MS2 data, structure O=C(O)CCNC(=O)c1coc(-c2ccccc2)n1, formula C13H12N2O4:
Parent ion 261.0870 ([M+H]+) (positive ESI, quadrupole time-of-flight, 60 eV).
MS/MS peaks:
77.0394 ... 38 C6H5+
89.0394 ... 560
116.0499 ... 999 C8H6N+
128.0507 ... 25 C9H6N+
144.0450 ... 111 C9H6NO+
